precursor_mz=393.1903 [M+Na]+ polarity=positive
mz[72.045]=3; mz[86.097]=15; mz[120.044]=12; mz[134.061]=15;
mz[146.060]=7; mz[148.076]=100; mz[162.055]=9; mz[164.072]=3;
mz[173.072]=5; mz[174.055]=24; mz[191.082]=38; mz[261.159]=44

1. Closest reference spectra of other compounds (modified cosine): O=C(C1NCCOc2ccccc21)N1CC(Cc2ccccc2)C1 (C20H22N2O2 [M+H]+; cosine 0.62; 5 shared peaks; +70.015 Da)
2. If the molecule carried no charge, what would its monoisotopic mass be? 370.2005
3. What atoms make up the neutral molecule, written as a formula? C20H26N4O3
4. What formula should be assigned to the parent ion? C20H26N4NaO3+
5. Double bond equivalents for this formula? 10
6. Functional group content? amide, aniline nitrogen, benzene ring
7. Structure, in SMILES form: CCC(CC)NC(=O)C1CN(Cc2noc(C3CC3)n2)c2ccccc2O1
8. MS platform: Bruker timsTOF Pro 2
9. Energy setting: 40 eV
10. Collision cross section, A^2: 195.3
